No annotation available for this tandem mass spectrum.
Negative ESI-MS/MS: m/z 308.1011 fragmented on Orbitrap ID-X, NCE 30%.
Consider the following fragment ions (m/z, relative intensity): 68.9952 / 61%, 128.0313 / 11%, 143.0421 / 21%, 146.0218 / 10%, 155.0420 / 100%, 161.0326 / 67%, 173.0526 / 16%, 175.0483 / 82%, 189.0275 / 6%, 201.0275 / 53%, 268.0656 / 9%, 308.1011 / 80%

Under [M-H]-, neutral M equals 308.1011 + 1.0073 = 309.1084 Da.
Candidate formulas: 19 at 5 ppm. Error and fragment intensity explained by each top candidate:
C9H16FN5O6 -0.3 ppm, 77%
C15H14F3N3O -1.7 ppm, 98%
C8H11F4N9 +3.3 ppm, 81%
Fragment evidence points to C15H14F3N3O; deviation -1.7 ppm, 9 rings plus double bonds.
Main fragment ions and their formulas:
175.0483 C7H6F3N2-, loss of C8H7NO
161.0326 C6H4F3N2-, loss of C9H9NO
155.0420 C7H5F2N2-, loss of C8H8FNO
146.0218 C6H3F3N-, loss of C9H10N2O
143.0421 C6H5F2N2-, loss of C9H8FNO
128.0313 C6H4F2N-, loss of C9H9FN2O
68.9952 CF3-, loss of C14H13N3O
Fragment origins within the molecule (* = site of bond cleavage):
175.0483 *CNc1ccc(C(F)(F)F)cn1
161.0326 *Nc1ccc(C(F)(F)F)cn1
146.0218 *c1ccc(C(F)(F)F)cn1
68.9952 *C(F)(F)F
This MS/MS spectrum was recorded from O=C(CNc1ccc(C(F)(F)F)cn1)NCc1ccccc1, which has the formula C15H14F3N3O.
